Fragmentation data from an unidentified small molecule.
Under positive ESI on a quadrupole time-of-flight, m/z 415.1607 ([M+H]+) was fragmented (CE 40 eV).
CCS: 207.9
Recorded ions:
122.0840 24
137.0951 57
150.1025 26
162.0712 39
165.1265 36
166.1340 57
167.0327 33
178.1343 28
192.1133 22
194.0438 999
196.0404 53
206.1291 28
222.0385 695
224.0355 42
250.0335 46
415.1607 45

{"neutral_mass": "414.1526", "precursor_ion": "C21H24FN4O2S+", "fragments": "250.0335 C12H9FNO2S+; 222.0385 C11H9FNOS+; 194.0438 C10H9FNS+; 166.1340 C9H16N3+", "formula": "C21H23FN4O2S", "rdbe": "12", "groups": "amide, aniline nitrogen, benzene ring, pyridine, thiazole, aryl fluoride", "smiles": "CCN(CC)c1ccc(NC(=O)Cn2c(-c3ccc(F)cc3)c(C)sc2=O)cn1", "name": "N-[6-(diethylamino)pyridin-3-yl]-2-[4-(4-fluorophenyl)-5-methyl-2-oxo-2,3-dihydro-1,3-thiazol-3-yl]acetamide"}
